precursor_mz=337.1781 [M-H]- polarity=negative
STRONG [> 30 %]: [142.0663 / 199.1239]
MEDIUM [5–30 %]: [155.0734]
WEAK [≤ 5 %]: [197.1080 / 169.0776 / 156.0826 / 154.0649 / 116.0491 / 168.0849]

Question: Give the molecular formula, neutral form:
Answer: C18H22N6O
Question: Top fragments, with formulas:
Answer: 199.1239 C13H15N2-, 155.0734 C11H9N-, 142.0663 C10H8N-
Question: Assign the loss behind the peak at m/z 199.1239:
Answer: C5H6N4O
Question: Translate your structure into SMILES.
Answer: Cn1cnc(CNC(=O)N2CCC(c3c[nH]c4ccccc34)CC2)n1
Question: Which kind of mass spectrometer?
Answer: Bruker timsTOF Pro 2
Question: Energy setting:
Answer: 60 eV
Question: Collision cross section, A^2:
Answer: 176.0
